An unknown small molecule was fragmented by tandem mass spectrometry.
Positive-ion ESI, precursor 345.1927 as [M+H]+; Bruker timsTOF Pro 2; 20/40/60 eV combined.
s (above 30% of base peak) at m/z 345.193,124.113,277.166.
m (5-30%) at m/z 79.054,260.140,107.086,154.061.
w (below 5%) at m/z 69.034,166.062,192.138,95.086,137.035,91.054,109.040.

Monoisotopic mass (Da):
344.1848
Composition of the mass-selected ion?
C18H25N4O3+
Identify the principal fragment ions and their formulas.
277.166 C14H21N4O2+, 260.140 C14H18N3O2+, 124.113 C8H14N+, 107.086 C8H11+, 79.054 C6H7+
What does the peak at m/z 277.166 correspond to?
C14H21N4O2+
What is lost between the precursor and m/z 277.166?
C4H4O
Neutral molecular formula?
C18H24N4O3
Compute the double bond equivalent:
9
Functional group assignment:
amide, piperidine, pyrrolidine, pyrimidine
Identify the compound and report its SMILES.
Cc1nc(C(=O)NCC2CC3CCC(C2)N3C(=O)C2CC2)cc(=O)[nH]1
